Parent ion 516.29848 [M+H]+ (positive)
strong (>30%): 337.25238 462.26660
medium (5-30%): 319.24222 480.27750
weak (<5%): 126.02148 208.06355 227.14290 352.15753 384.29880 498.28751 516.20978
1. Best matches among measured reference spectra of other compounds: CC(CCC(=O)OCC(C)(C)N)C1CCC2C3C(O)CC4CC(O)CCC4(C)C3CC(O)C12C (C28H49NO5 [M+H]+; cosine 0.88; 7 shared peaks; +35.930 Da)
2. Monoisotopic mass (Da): 515.2917
3. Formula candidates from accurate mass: C26H45NO7S (-0.9 ppm), C25H35F2N9O (-4.0 ppm), C22H41N7O5S (+4.3 ppm); 70 CHNOPSFCl formulas within 5 ppm
4. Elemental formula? C26H45NO7S
5. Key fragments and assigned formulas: 480.27750 C26H42NO5S+, 462.26660 C26H40NO4S+, 337.25238 C24H33O+, 126.02148 C2H8NO3S+
6. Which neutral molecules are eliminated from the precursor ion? H4O2 (two waters) to 480.27750
7. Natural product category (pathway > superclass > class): Terpenoids; Steroids
8. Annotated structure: CC(CCC(=O)NCCS(=O)(=O)O)C1CCC2C3C(O)CC4CC(O)CCC4(C)C3CC(O)C12C
9. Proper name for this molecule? Taurocholic acid
10. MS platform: Orbitrap ID-X
11. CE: NCE 20%
